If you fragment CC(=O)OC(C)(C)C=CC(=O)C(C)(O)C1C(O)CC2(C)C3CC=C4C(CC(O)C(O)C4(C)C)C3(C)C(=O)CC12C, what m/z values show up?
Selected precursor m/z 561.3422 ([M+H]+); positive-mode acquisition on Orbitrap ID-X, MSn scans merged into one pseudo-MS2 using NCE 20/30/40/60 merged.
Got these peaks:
No.,peak_mz,height
1,67.054,0.42
2,95.049,0.35
3,97.065,0.41
4,107.086,0.19
5,111.080,0.20
6,137.096,0.34
7,151.111,0.28
8,152.062,0.27
9,161.096,0.23
10,171.117,0.19
11,465.299,0.34
12,483.310,1.00
